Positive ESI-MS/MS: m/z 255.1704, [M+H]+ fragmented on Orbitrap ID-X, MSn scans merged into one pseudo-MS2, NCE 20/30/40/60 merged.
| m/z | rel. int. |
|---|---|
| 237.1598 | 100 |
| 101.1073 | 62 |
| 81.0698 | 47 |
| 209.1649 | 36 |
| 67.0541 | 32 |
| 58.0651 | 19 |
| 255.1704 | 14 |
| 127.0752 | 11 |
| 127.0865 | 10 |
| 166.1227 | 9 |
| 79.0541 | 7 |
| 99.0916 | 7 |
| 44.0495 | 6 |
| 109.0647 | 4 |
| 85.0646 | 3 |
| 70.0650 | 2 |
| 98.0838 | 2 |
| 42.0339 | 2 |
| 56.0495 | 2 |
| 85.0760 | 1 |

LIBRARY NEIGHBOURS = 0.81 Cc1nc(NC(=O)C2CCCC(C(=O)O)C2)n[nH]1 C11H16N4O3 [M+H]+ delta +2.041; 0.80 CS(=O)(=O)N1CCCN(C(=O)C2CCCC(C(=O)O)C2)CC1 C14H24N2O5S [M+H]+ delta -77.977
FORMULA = C13H22N2O3
FRAGMENTS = 237.1598 C13H21N2O2+, 209.1649 C12H21N2O+, 127.0865 C6H11N2O+, 127.0752 C7H11O2+, 101.1073 C5H13N2+, 81.0698 C6H9+, 67.0541 C5H7+, 58.0651 C3H8N+
GROUPS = carboxylic acid; amide; tertiary amine; piperazine
SMILES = CN1CCN(C(=O)CC2(C(=O)O)CCCC2)CC1
